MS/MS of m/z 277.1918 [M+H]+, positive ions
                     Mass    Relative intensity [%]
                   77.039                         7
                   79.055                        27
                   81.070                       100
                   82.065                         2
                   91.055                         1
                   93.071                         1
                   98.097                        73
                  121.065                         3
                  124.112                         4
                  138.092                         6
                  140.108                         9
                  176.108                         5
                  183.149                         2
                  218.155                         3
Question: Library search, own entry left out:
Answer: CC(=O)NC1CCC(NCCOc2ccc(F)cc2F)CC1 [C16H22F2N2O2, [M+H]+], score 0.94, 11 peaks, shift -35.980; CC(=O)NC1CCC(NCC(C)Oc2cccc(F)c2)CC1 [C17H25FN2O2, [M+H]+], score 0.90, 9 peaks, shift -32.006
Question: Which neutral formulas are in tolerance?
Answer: C16H24N2O2 (+2.7 ppm), C15H29ClO2 (-3.9 ppm), C9H21FN8O (+8.3 ppm); 8 CHNOPSFCl formulas within 10 ppm
Question: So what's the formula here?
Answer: C16H24N2O2
Question: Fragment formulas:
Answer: 140.108 C8H14NO+; 98.097 C6H12N+; 81.070 C6H9+; 79.055 C6H7+; 77.039 C6H5+
Question: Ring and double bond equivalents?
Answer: 6
Question: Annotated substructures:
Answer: amide, secondary amine, benzene ring
Question: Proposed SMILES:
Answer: CC(=O)NC1CCC(NCCOc2ccccc2)CC1
Question: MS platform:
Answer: Bruker timsTOF Pro 2
Question: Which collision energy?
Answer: 40 eV
Question: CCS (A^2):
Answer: 170.0
